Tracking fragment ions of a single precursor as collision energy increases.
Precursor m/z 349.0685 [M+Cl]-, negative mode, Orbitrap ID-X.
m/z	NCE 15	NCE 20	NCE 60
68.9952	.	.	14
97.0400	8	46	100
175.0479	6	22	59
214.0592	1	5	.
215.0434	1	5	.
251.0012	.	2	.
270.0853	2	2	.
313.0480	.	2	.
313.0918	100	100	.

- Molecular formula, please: C13H13F3N4O2
- Can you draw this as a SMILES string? Cc1cc(NC(=O)Cn2nc(C(F)(F)F)cc2C2CC2)no1
